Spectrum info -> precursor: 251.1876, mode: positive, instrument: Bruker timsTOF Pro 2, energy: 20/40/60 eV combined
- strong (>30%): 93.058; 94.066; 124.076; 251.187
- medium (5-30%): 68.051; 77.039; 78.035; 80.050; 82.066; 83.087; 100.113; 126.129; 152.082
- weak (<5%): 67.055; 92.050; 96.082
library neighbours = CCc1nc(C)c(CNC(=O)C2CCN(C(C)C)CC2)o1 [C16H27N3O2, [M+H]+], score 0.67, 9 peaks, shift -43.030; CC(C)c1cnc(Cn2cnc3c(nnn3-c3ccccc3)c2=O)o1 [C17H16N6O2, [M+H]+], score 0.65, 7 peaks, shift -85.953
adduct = [M+H]+
formula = C13H22N4O
precursor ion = C13H23N4O+
fragments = 152.082 C7H10N3O+, 126.129 C8H16N+, 100.113 C6H14N+
smiles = CC(NC1CCCCC1)c1cn(C2COC2)nn1
